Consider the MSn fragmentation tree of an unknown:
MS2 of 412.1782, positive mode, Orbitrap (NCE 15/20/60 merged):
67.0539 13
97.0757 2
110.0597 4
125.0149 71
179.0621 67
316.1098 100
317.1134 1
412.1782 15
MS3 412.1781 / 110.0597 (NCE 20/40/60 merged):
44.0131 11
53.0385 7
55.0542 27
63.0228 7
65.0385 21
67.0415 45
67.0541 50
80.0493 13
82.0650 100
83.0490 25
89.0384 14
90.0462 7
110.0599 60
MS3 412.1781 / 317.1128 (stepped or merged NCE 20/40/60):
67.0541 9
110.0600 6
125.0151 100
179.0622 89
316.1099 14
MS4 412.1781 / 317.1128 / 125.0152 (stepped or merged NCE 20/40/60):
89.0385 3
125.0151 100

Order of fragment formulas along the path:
C23H27ClN3O2+, minus C17H19ClN2O gives C6H8NO+
So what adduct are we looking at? [M+H]+
Suggest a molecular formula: C23H26ClN3O2
Any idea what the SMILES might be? Cc1cc(C)n(C(CNC(=O)C2(c3ccc(Cl)cc3)CCCC2)c2ccco2)n1
